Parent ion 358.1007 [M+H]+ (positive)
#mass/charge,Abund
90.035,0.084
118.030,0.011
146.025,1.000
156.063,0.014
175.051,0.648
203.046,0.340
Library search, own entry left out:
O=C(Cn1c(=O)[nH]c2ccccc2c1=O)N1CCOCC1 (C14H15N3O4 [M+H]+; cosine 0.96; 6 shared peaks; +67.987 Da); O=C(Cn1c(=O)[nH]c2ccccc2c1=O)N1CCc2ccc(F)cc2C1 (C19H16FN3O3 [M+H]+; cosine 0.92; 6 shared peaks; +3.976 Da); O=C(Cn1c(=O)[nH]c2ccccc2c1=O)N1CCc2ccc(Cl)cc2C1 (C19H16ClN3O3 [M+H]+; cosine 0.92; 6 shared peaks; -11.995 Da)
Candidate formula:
C18H13F2N3O3
Major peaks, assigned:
203.046 C10H7N2O3+
Substructures:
amide, benzene ring, pyrimidine, aryl fluoride
Give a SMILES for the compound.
O=C(Cn1c(=O)[nH]c2ccccc2c1=O)N1CCc2c(F)cc(F)cc21
MS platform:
Bruker timsTOF Pro 2
Collision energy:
stepped 20/40/60 eV
CCS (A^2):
177.0
